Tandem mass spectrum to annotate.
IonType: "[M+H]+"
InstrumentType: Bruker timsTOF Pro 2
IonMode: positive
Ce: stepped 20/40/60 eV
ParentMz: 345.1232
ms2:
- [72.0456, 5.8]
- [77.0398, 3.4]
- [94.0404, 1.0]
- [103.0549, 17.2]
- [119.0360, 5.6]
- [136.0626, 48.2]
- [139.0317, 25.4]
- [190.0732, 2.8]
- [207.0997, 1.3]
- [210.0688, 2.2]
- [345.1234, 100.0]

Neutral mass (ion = [M+H]+): 345.1232 - 1.0073 = 344.1159 Da.
Accurate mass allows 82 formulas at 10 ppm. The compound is C16H17ClN6O (+2.0 ppm, 11 rings plus double bonds).
Peak-by-peak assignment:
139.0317 C8H8Cl+, loss of C8H10N6O
136.0626 C5H6N5+, loss of C11H12ClNO; protonated adenine
119.0360 C5H3N4+, loss of C11H15ClN2O
103.0549 C8H7+, loss of C8H11ClN6O
77.0398 C6H5+, loss of C10H13ClN6O; phenyl
72.0456 C3H6NO+, loss of C13H12ClN5
Output: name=3-(6-amino-9H-purin-9-yl)-N-[(1R)-1-(3-chlorophenyl)ethyl]propanamide; formula=C16H17ClN6O; smiles=CC(NC(=O)CCn1cnc2c(N)ncnc21)c1cccc(Cl)c1
